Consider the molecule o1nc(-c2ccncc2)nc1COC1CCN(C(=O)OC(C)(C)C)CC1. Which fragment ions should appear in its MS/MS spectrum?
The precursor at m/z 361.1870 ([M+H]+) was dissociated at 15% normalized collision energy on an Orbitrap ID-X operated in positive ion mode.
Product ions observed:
| m/z | rel. int. |
|---|---|
| 84.081 | 61 |
| 178.061 | 39 |
| 261.135 | 506 |
| 287.114 | 21 |
| 305.125 | 999 |
